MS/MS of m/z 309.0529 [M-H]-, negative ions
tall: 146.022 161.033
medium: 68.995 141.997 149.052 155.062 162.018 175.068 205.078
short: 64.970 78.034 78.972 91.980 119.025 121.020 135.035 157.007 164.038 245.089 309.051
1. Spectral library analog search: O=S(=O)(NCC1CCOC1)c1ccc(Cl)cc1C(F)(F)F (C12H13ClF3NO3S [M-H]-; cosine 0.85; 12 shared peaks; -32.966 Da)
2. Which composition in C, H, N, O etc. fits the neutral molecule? C11H13F3N2O3S
3. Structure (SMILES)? O=S(=O)(NCC1CCCO1)c1cccnc1C(F)(F)F
4. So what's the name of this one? N-[(oxolan-2-yl)methyl]-2-(trifluoromethyl)pyridine-3-sulfonamide
5. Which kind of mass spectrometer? Bruker timsTOF Pro 2
6. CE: 40 eV
7. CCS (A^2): 170.6
